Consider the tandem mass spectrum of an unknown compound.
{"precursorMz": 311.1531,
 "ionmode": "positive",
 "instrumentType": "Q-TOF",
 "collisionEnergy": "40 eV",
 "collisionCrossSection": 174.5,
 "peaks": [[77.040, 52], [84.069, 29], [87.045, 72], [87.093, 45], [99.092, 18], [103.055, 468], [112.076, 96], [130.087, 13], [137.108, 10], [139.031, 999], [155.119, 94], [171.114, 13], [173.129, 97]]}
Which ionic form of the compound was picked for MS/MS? [M+H]+
Write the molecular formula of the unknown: C16H23ClN2O2
Which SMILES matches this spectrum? CC(c1ccccc1Cl)N1CCN(CCCC(=O)O)CC1
